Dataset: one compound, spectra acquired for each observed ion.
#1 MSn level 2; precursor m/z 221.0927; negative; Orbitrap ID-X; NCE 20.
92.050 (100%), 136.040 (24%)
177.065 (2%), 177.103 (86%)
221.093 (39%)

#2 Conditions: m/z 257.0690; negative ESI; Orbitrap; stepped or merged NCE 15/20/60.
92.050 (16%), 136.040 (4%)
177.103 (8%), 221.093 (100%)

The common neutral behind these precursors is 222.1000 from 221.0927 as [M-H]-; 222.0996 from 257.0690 as [M+Cl]-.
Which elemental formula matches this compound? C11H14N2O3
What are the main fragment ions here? from the [M-H]- precursor, 177.103 C10H13N2O-, 136.040 C7H6NO2-, 92.050 C6H6N-
Proposed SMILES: C(=O)(Nc1ccc(C(=O)O)cc1)NC(C)C
